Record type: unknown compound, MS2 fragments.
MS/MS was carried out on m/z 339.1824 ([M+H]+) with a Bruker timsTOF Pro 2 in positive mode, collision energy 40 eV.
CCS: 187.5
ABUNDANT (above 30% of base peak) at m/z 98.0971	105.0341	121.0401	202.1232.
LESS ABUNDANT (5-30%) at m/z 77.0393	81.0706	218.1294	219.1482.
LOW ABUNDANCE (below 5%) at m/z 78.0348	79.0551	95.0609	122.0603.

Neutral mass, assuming [M+H]+: 339.1824 - 1.0073 = 338.1751 Da.
Q: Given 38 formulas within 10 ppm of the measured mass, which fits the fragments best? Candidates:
C12H22N10S +0.5 ppm, 100%
C19H22N4O2 +2.5 ppm, 100%
C14H23ClN8 +5.0 ppm, 100%
Coverage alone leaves C19H22N4O2 and C12H22N10S tied. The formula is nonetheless C19H22N4O2 (+2.5 ppm, RDBE 11).
Assigned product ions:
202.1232 C13H16NO+, loss of C6H7N3O
121.0401 C6H5N2O+, loss of C13H18N2O
105.0341 C7H5O+, loss of C12H18N4O; benzoyl
98.0971 C6H12N+, loss of C13H11N3O2
77.0393 C6H5+, loss of C13H18N4O2; phenyl
Proposed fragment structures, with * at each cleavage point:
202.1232 *CCCCC(*)CNC(=O)c1ccccc1
121.0401 *C(=O)Nc1cccnc1
105.0341 *C(=O)c1ccccc1
98.0971 *CC1CCCCN1*
Best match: C(=O)(Nc1cccnc1)N1CCCCC1CNC(=O)c1ccccc1 [C19H22N4O2]
Because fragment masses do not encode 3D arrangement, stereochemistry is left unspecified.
